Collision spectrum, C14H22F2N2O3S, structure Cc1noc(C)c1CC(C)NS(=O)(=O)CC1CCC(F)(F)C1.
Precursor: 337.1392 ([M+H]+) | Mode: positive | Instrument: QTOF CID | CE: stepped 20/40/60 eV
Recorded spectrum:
# ABUNDANT (>30%)
138.092 317.134 337.140
# LESS ABUNDANT (5-30%)
79.055 95.074 96.081 99.061
# LOW ABUNDANCE (<5%)
77.039 80.051 94.066 110.061 155.119
Collision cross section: 175.4
